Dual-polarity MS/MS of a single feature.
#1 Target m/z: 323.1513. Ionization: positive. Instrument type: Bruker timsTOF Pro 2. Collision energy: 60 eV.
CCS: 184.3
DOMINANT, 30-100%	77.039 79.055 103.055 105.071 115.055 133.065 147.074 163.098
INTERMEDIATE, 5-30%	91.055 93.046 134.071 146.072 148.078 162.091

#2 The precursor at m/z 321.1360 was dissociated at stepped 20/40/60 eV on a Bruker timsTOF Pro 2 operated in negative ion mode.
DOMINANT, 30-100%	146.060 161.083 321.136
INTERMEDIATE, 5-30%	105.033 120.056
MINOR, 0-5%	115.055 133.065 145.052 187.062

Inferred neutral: 322.1440 from 323.1513 as [M+H]+, 322.1433 from 321.1360 as [M-H]-
Q: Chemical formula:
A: C18H18N4O2
Q: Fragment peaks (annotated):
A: from the [M+H]+ precursor, 133.065 C9H9O+; 105.071 C8H9+; 103.055 C8H7+; 79.055 C6H7+; 77.039 C6H5+
Q: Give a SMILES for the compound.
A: Cc1nn(C)c2ncc(NC(=O)C3OCCc4ccccc43)cc12
Q: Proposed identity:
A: N-{1,3-dimethyl-1H-pyrazolo[3,4-b]pyridin-5-yl}-3,4-dihydro-1H-2-benzopyran-1-carboxamide
